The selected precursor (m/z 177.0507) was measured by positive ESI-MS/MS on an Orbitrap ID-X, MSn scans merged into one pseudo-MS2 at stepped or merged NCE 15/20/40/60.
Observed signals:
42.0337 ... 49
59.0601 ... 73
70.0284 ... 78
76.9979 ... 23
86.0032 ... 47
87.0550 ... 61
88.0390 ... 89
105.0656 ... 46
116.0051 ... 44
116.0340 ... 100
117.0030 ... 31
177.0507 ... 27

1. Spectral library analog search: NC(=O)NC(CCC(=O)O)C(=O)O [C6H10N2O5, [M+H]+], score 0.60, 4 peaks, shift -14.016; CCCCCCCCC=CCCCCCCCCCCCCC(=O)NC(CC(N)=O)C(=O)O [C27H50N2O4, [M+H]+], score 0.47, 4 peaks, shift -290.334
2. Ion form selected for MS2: [M+H]+
3. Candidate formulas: C5H8N2O5 (+0.6 ppm), C6H12N2S2 (-4.4 ppm), C8H13ClS (+4.4 ppm); 4 CHNOPSFCl formulas within 5 ppm
4. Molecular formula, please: C5H8N2O5
5. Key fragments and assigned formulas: 116.0340 C4H6NO3+, 105.0656 C3H9N2O2+, 88.0390 C3H6NO2+, 87.0550 C3H7N2O+, 70.0284 C3H4NO+, 59.0601 C2H7N2+, 42.0337 C2H4N+
6. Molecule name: Dencichin
7. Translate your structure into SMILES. NC(CNC(=O)C(=O)O)C(=O)O
8. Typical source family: Fabaceae
